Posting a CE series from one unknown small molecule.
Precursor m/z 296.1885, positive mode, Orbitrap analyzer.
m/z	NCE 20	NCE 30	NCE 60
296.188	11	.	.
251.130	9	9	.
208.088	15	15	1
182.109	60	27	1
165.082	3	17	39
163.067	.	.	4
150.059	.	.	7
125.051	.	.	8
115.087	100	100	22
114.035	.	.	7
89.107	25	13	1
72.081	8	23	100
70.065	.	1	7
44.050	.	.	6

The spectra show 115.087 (C5H11N2O+) as the strongest signal at low energy, with 72.081 (C4H10N+) taking its place at high energy.
{"adduct": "[M+H]+", "fragments": "208.088 C10H11FN3O+, 182.109 C9H13FN3+, 165.082 C9H10FN2+, 115.087 C5H11N2O+, 89.107 C4H13N2+, 72.081 C4H10N+", "formula": "C14H22FN5O", "smiles": "CN(C)CCNC(=O)NC1CCN(c2ncccc2F)C1"}
